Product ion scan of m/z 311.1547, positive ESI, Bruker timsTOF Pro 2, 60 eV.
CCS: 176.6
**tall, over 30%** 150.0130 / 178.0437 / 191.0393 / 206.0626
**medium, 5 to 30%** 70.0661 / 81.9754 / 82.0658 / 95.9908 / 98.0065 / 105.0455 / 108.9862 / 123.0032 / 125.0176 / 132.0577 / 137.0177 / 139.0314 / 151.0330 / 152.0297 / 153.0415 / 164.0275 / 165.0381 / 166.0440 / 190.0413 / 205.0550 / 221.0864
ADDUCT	[M+H]+
FORMULA	C14H22N4O2S
GROUPS	alcohol; tertiary amine; nitrile; piperazine
SMILES	CCOCC(O)CN1CCN(c2snc(C)c2C#N)CC1
